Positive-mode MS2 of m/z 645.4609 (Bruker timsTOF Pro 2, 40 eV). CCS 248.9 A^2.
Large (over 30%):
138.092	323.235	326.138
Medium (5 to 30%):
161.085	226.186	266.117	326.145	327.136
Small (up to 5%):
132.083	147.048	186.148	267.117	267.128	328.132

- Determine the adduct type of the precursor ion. [2M+H]+
- Formula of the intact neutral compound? C18H30N2O3
- Product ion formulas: 323.235 C18H31N2O3+, 186.148 C10H20NO2+, 138.092 C8H12NO+
- Identified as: 2-cyclooctyl-N-[2-(3,5-dimethyl-1,2-oxazol-4-yl)propan-2-yl]-2-hydroxyacetamide
- Structure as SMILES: OC(C(=O)NC(C)(C)c1c(C)noc1C)C1CCCCCCC1
